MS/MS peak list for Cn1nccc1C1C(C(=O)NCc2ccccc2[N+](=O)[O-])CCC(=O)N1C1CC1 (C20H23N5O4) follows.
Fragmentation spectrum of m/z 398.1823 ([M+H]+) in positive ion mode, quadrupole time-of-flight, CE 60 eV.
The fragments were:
(147.0557 100)
(78.0467 98)
(83.0607 86)
(136.0396 65)
(121.0764 51)
(96.0809 34)
(110.0609 25)
(94.0655 24)
CCS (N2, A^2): 189.6
